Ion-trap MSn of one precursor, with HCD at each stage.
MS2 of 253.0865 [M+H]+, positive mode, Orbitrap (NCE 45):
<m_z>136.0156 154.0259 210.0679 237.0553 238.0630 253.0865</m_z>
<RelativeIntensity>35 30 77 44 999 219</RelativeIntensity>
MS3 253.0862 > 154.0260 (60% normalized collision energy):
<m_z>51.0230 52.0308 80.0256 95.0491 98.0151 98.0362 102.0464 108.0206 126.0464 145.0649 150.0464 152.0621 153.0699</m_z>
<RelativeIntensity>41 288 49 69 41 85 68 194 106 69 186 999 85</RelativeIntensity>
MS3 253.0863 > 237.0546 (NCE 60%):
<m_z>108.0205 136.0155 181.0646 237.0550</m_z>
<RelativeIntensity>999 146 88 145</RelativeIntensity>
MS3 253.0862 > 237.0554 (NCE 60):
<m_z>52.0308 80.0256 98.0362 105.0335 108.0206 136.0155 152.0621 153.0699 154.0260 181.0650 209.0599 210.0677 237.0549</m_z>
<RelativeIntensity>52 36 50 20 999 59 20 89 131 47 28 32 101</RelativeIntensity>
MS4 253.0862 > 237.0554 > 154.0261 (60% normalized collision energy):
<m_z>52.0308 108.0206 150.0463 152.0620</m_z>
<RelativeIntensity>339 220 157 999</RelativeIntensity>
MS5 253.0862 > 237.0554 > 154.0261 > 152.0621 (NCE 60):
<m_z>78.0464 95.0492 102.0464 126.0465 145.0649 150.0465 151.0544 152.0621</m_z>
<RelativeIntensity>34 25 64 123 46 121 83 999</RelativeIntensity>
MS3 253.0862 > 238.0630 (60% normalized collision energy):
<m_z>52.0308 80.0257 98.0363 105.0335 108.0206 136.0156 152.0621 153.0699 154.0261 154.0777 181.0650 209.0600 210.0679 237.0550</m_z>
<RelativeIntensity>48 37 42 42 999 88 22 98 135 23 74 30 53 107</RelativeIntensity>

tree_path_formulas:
C16H13O3+ -(CH4)-> C15H9O3+
C16H13O3+ -(CH4)-> C15H9O3+
C16H13O3+ -(CH3)-> C15H10O3+
{"formula": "C16H12O3", "class": "Phenylpropanoids and polyketides > Flavonoids > O-methylated flavonoids", "smiles": "COc1cccc2oc(-c3ccccc3)cc(=O)c12", "name": "5-Methoxyflavone"}
